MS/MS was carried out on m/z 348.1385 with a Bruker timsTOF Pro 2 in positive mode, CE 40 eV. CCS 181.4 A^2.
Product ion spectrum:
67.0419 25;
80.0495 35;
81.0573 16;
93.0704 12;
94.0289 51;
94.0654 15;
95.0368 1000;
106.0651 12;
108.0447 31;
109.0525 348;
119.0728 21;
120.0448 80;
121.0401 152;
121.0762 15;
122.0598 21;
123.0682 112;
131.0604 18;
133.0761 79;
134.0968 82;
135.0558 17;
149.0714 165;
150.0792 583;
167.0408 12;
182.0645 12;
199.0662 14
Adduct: [M+H]+
Formula: C17H21N3O3S
Smiles: Cc1ccc(S(=O)(=O)N2CC(C)Oc3ncccc32)cc1N(C)C
